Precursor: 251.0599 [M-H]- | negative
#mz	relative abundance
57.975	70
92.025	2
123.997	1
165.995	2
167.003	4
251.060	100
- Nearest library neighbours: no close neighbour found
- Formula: C10H12N4O2S
- Precursor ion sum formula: C10H11N4O2S-
- Main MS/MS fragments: 167.003 C5H3N4OS-
- What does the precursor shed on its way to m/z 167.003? C5H8O
- Tentative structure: O=c1[nH]c(=S)n(CC2CCCO2)c2nc[nH]c12
- Which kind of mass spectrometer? Orbitrap ID-X, MSn scans merged into one pseudo-MS2
- Energy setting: stepped or merged NCE 20/40/45/60
